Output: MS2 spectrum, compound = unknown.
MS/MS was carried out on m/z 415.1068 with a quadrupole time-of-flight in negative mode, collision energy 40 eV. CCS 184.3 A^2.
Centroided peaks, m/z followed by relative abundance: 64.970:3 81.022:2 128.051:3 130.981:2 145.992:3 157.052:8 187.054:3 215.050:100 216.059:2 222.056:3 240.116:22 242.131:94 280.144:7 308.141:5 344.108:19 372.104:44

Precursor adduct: [M-H]-
Chemical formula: C19H20N4O5S
Please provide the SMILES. NC(=O)c1ccc(S(=O)(=O)N2CCN(C(=O)Cc3c[nH]c4ccccc34)CC2)o1
